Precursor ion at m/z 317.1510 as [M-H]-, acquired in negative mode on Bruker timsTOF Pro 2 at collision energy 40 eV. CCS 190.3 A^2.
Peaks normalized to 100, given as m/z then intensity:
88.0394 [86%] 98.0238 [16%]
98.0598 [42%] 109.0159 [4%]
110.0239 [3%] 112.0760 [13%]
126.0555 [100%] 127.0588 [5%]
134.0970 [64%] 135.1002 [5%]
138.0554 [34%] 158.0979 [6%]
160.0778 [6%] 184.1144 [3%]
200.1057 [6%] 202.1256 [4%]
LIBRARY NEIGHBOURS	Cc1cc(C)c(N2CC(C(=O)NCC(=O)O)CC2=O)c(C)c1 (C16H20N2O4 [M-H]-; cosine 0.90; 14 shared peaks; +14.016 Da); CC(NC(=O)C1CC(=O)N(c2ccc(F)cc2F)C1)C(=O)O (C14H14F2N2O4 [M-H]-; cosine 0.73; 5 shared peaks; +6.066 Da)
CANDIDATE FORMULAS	C8H24FN6O4P (+0.7 ppm), C17H22N2O4 (+1.0 ppm), C10H19F5N6 (-2.7 ppm), C7H21ClF2N10 (-7.7 ppm); 33 CHNOPSFCl formulas within 10 ppm
FORMULA	C17H22N2O4
GROUPS	carboxylic acid, amide, lactam, benzene ring
NAME	(2S)-2-{[5-oxo-1-(2,4,6-trimethylphenyl)pyrrolidin-3-yl]formamido}propanoic acid
SMILES	Cc1cc(C)c(N2CC(C(=O)NC(C)C(=O)O)CC2=O)c(C)c1
